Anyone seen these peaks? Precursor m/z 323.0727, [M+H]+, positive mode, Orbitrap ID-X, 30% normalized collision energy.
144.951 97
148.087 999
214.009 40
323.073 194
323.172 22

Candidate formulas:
C14H15ClN4OS (-0.3 ppm), C7H14F4N6S2 (-1.0 ppm), C13H19ClO5S (+3.9 ppm), C16H16Cl2N2O (+4.5 ppm); 45 CHNOPSFCl formulas within 5 ppm
Candidate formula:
C14H15ClN4OS
Fragment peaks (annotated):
214.009 C9H9ClNOS+, 148.087 C8H10N3+, 144.951 C5H2ClOS+
Give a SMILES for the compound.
Cc1ccc(N2CC(N(C)C(=O)c3ccc(Cl)s3)C2)nn1
